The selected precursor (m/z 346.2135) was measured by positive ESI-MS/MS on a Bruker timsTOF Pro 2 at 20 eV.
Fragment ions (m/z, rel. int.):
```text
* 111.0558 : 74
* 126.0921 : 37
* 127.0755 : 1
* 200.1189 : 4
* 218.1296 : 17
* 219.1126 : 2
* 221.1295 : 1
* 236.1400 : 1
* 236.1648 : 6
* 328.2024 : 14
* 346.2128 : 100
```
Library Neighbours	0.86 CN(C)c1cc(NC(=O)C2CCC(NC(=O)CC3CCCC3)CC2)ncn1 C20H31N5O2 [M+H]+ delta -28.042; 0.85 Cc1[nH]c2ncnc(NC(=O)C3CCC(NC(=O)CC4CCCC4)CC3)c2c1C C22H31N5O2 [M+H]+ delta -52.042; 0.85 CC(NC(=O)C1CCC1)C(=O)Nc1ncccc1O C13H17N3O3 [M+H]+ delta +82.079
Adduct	[M+H]+
Neutral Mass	345.2052
Formula	C19H27N3O3
Groups	amide; pyridine
Smiles	O=C(CC1CCCC1)NC1CCC(C(=O)Nc2cnccc2O)CC1
Name	4-(2-cyclopentylacetamido)-N-(4-hydroxypyridin-3-yl)cyclohexane-1-carboxamide
